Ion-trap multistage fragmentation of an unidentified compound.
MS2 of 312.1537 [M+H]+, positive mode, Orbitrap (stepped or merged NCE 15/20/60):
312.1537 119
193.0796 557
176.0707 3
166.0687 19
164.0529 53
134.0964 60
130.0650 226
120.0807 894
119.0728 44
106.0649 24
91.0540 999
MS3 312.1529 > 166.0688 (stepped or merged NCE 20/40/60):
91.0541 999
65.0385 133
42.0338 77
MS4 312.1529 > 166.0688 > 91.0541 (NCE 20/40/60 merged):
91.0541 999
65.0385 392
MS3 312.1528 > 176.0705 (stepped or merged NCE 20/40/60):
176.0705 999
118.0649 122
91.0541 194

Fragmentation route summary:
C18H22N3S+ -(C9H10N2)-> C9H12NS+ -(C2H5NS)-> C7H7+
What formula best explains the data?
C18H21N3S
Which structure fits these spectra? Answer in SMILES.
C(c1ccccc1)N1CNC(=S)N(c2ccccc2CC)C1
